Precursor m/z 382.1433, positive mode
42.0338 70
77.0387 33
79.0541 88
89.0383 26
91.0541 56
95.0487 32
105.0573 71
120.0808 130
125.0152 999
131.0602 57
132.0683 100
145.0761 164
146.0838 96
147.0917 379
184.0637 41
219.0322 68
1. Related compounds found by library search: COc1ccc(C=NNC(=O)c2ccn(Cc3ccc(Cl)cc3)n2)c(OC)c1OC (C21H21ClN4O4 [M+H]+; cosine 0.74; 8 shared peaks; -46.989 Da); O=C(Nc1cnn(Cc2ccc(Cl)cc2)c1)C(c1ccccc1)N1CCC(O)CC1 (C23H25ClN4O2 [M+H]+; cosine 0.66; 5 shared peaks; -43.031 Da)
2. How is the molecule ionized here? [M+H]+
3. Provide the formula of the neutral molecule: C20H20ClN5O
4. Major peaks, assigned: 147.0917 C9H11N2+; 146.0838 C9H10N2+; 145.0761 C9H9N2+; 132.0683 C8H8N2+; 125.0152 C7H6Cl+; 120.0808 C8H10N+; 105.0573 C7H7N+; 79.0541 C6H7+
5. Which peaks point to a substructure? 125.0152 = chlorobenzyl; 91.0541 = benzyl/tropylium
6. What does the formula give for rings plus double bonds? 13
7. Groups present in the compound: amide, aniline nitrogen, benzene ring, pyrazole, aryl chloride
8. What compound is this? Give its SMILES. CN(C)c1ccc(C=NNC(=O)c2ccn(Cc3ccc(Cl)cc3)n2)cc1
9. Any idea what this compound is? 1-(4-chlorobenzyl)-N'-[4-(dimethylamino)benzylidene]-1H-pyrazole-3-carbohydrazide
10. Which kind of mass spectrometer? Orbitrap ID-X
11. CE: 60% (normalized)
